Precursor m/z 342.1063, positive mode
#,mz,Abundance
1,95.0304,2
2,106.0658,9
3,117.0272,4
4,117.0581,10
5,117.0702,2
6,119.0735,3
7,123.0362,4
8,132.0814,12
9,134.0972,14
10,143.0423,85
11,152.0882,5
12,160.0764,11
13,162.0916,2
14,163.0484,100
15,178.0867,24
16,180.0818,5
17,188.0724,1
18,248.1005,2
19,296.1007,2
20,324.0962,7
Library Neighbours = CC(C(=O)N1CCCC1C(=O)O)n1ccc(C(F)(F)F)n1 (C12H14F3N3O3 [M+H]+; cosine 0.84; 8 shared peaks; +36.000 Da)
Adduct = [M+H]+
Formula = C15H14F3N3O3
Smiles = Cc1ccc(NC(=O)C(C)n2ccc(C(F)(F)F)n2)cc1C(=O)O
Instrument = Bruker timsTOF Pro 2
Collision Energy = 40 eV
Ccs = 174.6
